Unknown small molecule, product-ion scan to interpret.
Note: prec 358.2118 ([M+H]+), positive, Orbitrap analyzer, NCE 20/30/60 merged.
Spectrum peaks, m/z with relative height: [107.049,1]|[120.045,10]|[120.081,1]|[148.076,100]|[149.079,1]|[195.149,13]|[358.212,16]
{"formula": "C20H27N3O3", "smiles": "O=C(CN1CCOc2ccccc21)N1CCC(C(=O)N2CCCC2)CC1"}
